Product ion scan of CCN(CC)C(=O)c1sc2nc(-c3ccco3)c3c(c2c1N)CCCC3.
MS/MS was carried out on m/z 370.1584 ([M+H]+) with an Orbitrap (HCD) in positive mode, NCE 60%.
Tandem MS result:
- 207.0915,73
- 208.0994,91
- 213.0482,93
- 214.0684,80
- 225.0481,42
- 226.0559,80
- 235.0865,32
- 236.0943,50
- 239.0636,44
- 240.0714,102
- 241.0432,79
- 241.0792,128
- 242.0632,99
- 254.0506,56
- 269.0741,999
- 297.0693,214
